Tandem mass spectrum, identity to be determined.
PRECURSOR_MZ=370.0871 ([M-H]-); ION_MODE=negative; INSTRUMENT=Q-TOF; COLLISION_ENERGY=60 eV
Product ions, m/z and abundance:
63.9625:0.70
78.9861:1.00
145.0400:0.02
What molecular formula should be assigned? C18H17N3O4S. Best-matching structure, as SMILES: CS(=O)(=O)Cc1ccc(NC(=O)Cn2ncc(=O)c3ccccc32)cc1. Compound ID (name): N-[4-(methanesulfonylmethyl)phenyl]-2-(4-oxo-1,4-dihydrocinnolin-1-yl)acetamide.
